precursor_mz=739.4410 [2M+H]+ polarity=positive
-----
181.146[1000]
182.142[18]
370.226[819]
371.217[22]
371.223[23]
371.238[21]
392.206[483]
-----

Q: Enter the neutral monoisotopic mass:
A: 369.2165
Q: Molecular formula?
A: C20H27N5O2
Q: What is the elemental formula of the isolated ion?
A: C40H55N10O4+
Q: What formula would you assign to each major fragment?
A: 181.146 C9H17N4+
Q: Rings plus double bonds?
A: 10
Q: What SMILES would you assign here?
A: CCn1cnnc1C1CCN(C(=O)CNC(=O)c2cc(C)cc(C)c2)CC1
Q: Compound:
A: N-{2-[4-(4-ethyl-4H-1,2,4-triazol-3-yl)piperidin-1-yl]-2-oxoethyl}-3,5-dimethylbenzamide
Q: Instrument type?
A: Bruker timsTOF Pro 2
Q: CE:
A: 40 eV
Q: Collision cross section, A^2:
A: 272.1
